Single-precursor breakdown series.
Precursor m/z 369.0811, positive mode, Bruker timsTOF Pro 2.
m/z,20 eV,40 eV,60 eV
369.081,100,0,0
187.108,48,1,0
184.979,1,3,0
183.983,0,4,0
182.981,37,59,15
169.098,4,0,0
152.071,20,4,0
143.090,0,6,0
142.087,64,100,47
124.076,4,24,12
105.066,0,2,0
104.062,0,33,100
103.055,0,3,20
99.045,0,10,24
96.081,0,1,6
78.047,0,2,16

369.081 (C16H22BrN2O3+) rules the low-energy spectrum, and 104.062 (C8H8+) rules the high-energy one.
Q: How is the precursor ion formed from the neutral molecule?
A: [M+H]+
Q: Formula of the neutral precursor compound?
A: C16H21BrN2O3
Q: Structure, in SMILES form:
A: CC(NC(=O)CN1CCCC(C(=O)O)C1)c1ccc(Br)cc1
